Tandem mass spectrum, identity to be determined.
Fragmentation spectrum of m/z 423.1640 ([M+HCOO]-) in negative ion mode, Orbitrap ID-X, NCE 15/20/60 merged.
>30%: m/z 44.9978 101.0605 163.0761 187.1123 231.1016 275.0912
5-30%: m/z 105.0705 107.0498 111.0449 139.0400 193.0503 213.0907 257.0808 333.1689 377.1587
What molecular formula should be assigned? C20H26O7
Total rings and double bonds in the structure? 8
Please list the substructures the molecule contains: ester; lactone; ketone; alcohol
Output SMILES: C=C1C(=O)OC2C1CC(=O)C(C)C(O)(C(=O)C=CC)C2OC(=O)C(C)CC
In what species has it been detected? Ratibida columnifera
